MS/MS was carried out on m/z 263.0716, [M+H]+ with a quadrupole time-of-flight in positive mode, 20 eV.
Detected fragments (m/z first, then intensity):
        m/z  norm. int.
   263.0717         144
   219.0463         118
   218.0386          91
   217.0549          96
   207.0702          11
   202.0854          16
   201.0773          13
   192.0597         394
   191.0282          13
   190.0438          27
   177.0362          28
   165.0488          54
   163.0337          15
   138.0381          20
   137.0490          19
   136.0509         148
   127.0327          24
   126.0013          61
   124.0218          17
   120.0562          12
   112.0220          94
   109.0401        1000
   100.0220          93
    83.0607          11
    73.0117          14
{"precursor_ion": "C10H11N6OS+", "formula": "C10H10N6OS", "groups": "pyrazole; thiazole", "smiles": "Cc1cnc(Cn2nnc3c(cnn3C)c2=O)s1"}
